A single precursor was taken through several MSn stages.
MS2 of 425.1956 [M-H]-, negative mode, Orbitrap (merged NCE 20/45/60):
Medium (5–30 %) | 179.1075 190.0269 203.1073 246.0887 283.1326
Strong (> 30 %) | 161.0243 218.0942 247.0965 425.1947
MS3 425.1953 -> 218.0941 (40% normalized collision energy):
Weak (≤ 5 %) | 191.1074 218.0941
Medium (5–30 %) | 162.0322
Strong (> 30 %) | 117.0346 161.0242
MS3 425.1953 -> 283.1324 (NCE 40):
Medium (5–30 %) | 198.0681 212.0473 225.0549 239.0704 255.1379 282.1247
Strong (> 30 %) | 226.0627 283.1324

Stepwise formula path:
C25H29O6- -(C12H15O3)-> C13H14O3-
Which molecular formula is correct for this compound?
C25H30O6
Connectivity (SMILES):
CCCCCc1cc2cc(O)cc(Oc3c(O)cc(O)cc3CCCCC)c2c(=O)o1
